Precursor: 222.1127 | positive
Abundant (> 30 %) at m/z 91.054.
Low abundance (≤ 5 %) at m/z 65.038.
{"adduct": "[M+H]+", "candidate_formulas": "C12H15NO3 (+1.0 ppm), C10H17F2NS (+2.0 ppm), C9H16FNO4 (-4.1 ppm), C7H16ClN5O (+4.9 ppm)", "formula": "C12H15NO3", "groups": "ester, ketone, primary amine, benzene ring", "smiles": "c1ccccc1COC(=O)CCC(=O)CN", "name": "benzyl 5-amino-4-oxopentanoate", "instrument": "Orbitrap ID-X", "collision_energy": "NCE 60"}
